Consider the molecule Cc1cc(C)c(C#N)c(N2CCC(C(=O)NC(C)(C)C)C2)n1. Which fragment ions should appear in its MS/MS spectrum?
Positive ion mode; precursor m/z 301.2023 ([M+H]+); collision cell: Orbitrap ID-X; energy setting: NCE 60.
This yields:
# m/z, relative abundance, Annotation
57.070, 204, C4H9+
133.076, 32, C8H9N2+
148.087, 42, C8H10N3+
149.071, 61, 
160.087, 121, C9H10N3+
173.107, 78, C11H13N2+
183.092, 160, C12H11N2+
185.095, 37, C11H11N3+
198.103, 56, C12H12N3+
200.118, 367, C12H14N3+
210.103, 999, C13H12N3+
228.113, 464, C13H14N3O+
